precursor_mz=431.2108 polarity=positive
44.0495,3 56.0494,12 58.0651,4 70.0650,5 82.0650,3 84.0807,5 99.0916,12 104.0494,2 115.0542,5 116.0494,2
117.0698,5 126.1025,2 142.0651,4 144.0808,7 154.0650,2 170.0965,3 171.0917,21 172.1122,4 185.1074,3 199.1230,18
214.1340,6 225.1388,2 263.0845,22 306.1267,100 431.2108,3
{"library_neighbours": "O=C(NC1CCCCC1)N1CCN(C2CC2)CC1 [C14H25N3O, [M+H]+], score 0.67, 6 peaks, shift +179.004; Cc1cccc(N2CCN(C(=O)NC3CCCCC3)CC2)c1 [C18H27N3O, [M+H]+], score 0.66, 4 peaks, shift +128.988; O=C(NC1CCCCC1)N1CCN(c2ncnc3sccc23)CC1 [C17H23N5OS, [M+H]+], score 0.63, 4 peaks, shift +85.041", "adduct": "[M+H]+", "candidate_formulas": "C22H30N4O3S (-0.8 ppm), C14H32ClFN8O2S (-1.5 ppm), C17H25F3N8O2 (-4.0 ppm); 67 CHNOPSFCl formulas within 5 ppm", "formula": "C22H30N4O3S", "rdbe": "10", "smiles": "CC1=C(c2ccccc2)S(=O)(=O)N=C1N1CCCN(C(=O)NC2CCCCC2)CC1", "name": "N-CYCLOHEXYL-4-(4-METHYL-1,1-DIOXIDO-5-PHENYL-3-ISOTHIAZOLYL)-1,4-DIAZEPANE-1-CARBOXAMIDE", "instrument": "Orbitrap ID-X, MSn scans merged into one pseudo-MS2", "collision_energy": "stepped or merged NCE 20/30/40/60"}
